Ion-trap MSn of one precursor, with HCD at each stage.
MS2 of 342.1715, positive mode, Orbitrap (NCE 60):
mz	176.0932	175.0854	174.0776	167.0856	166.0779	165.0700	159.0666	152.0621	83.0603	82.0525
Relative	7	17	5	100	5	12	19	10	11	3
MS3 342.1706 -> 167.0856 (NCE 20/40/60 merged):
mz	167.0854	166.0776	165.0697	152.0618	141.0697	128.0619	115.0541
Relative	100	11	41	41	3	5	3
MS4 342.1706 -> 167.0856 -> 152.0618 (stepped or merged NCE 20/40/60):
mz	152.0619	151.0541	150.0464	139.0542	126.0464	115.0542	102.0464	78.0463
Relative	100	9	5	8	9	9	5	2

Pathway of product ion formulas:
C21H20N5+ -(C8H9N5)-> C13H11+ -(CH3)-> C12H8+
Adduct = [M+H]+
Formula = C21H19N5
Name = N-(diphenylmethyl)-6-(2-methyl-1H-imidazol-1-yl)pyrimidin-4-amine
Smiles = Cc1nccn1-c1cc(NC(c2ccccc2)c2ccccc2)ncn1
